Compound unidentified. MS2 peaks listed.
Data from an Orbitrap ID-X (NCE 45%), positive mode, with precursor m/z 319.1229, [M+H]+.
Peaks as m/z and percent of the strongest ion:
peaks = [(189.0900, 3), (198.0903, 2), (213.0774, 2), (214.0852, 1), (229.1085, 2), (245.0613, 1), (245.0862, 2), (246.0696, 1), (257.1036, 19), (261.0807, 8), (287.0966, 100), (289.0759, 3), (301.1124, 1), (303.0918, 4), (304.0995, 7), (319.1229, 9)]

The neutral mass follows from [M+H]+ as 319.1229 - 1.0073 = 318.1156 Da.
Formula: C15H18N4O2S, +1.8 ppm, RDBE 9 (one of 27 candidates at 5 ppm).
Peak-by-peak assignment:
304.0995 C14H16N4O2S+, loss of a methyl radical (CH3)
303.0918 C14H15N4O2S+, loss of CH4
287.0966 C14H15N4OS+, loss of methanol (CH4O)
261.0807 C12H13N4OS+, loss of C3H6O
257.1036 C13H13N4O2+, loss of C2H6S
Possible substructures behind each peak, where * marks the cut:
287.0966 *c1ccc(NC(C)=O)cc1Nc1nc(SC)ncc1C
Top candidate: N-(4-methoxy-3-{[5-methyl-2-(methylsulfanyl)pyrimidin-4-yl]amino}phenyl)acetamide, C15H18N4O2S, SMILES c1cc(NC(C)=O)cc(Nc2nc(SC)ncc2C)c1OC
